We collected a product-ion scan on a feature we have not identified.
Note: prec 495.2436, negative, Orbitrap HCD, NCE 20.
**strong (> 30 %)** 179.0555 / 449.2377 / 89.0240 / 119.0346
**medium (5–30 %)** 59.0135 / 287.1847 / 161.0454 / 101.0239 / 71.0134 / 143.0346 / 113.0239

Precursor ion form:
[M+HCOO]-
Write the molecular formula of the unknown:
C21H38O10
State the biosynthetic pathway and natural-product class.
Terpenoids; Sesquiterpenoids; Eudesmane sesquiterpenoids
Proposed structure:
CC(C)(O)C1CCC2(CO)C(O)CCC(C)(O)C2C1OC1OC(CO)C(O)C(O)C1O
Name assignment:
Dictamnoside D
